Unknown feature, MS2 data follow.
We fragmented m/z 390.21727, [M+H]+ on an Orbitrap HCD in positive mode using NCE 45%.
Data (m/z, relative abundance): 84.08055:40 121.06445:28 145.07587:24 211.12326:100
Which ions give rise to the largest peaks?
211.12326 C14H15N2+, 145.07587 C9H9N2+, 121.06445 C8H9O+, 84.08055 C5H10N+
Interpret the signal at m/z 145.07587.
C9H9N2+
Telltale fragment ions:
121.06445 = methoxybenzyl; 84.08055 = tetrahydropyridinium (piperidine type)
Elemental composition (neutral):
C24H27N3O2
Unsaturation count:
13
Annotated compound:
R-IMPP
Which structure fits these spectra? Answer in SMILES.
c1(N(C(=O)CCc2ccc(OC)cc2)C2CCCNC2)nccc2ccccc12
